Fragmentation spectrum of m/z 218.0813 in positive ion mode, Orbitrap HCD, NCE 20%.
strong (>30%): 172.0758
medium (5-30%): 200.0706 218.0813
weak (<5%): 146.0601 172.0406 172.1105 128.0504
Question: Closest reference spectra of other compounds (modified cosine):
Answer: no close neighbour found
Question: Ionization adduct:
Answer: [M+H]+
Question: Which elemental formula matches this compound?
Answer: C12H11NO3
Question: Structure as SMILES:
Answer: OC(=O)C(C)n1ccc2ccccc2c1=O
